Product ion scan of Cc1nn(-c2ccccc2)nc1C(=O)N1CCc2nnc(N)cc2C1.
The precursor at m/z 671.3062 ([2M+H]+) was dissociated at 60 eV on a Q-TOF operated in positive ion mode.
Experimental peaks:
# intense (30-100%)
336.156 [C17H18N7O+]
# moderate (5-30%)
150.089	186.067 [C10H8N3O+]	187.061 [C9H7N4O+]
# faint (0-5%)
186.053
Ion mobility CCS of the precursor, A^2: 275.1
